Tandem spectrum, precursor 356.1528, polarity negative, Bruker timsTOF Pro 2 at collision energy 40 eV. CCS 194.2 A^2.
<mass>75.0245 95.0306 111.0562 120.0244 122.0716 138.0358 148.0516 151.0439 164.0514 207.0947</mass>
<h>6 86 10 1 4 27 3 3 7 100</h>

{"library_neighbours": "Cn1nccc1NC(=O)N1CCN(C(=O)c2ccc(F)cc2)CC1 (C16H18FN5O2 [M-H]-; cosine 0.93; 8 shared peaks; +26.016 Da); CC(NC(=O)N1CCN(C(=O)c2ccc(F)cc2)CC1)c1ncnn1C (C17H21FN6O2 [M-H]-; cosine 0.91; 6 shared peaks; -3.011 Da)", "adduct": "[M-H]-", "formula": "C18H20FN5O2", "precursor_ion": "C18H19FN5O2-", "fragments": "207.0947 C11H12FN2O-; 164.0514 C9H7FNO-; 138.0358 C7H5FNO-; 122.0716 C6H8N3-; 111.0562 C5H7N2O-; 95.0306 C6H4F-; 75.0245 C6H3-", "smiles": "CCc1ncc(NC(=O)N2CCN(C(=O)c3cccc(F)c3)CC2)cn1"}
